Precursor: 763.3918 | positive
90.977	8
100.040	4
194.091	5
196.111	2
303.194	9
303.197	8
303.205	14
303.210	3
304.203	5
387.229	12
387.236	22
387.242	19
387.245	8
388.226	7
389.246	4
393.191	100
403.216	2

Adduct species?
[2M+Na]+
Which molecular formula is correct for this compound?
C20H26N4O3
Top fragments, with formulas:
393.191 C20H26N4NaO3+; 100.040 C4H6NO2+; 90.977 C3NaO2+
Substructures:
amide; lactam; benzene ring; morpholine; pyrazole
Please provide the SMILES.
n1cc(C2C(C(=O)Nc3cc(CC)ccc3CC)OCC(=O)N2C)cn1C
Instrument:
Bruker timsTOF Pro 2
Which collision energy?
60 eV
CCS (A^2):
276.8
